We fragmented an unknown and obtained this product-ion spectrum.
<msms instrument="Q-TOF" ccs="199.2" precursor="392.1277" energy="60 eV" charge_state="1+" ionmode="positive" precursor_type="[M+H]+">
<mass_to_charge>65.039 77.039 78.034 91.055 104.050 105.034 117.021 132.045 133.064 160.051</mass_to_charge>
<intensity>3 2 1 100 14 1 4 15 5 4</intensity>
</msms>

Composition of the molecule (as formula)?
C21H18ClN5O
Putative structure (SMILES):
Cn1nnc2cc(C(=O)Nc3ccc(NCc4ccccc4)c(Cl)c3)ccc21
Identify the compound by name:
N-[4-(benzylamino)-3-chlorophenyl]-1-methyl-1H-1,2,3-benzotriazole-5-carboxamide
